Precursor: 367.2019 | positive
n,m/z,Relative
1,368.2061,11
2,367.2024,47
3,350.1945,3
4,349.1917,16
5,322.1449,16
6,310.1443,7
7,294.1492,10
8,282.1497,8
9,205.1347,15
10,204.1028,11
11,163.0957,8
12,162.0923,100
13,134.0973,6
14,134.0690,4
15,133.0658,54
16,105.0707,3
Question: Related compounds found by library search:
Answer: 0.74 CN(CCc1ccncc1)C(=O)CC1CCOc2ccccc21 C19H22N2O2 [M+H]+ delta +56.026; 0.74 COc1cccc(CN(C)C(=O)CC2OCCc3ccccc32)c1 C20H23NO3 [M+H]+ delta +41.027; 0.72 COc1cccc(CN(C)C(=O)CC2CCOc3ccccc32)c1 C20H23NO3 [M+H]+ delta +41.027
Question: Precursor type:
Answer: [M+H]+
Question: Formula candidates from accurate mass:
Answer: C22H26N2O3 (+0.8 ppm), C17H32F2N2S2 (-7.8 ppm), C17H24F2N6O (-9.1 ppm); 51 CHNOPSFCl formulas within 10 ppm
Question: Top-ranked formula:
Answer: C22H26N2O3
Question: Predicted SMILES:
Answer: CCN(Cc1ccc(C(=O)N(C)C)cc1)C(=O)C1OCCc2ccccc21
Question: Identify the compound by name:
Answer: N-{[4-(dimethylcarbamoyl)phenyl]methyl}-N-ethyl-3,4-dihydro-1H-2-benzopyran-1-carboxamide
Question: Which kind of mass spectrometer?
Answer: Bruker timsTOF Pro 2
Question: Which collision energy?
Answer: 20 eV
Question: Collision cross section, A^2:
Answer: 193.5
